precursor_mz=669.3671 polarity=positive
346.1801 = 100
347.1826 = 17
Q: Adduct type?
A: [2M+Na]+
Q: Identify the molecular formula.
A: C21H25NO2
Q: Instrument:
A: Bruker timsTOF Pro 2
Q: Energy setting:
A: 20/40/60 eV combined
Q: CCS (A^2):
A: 262.6
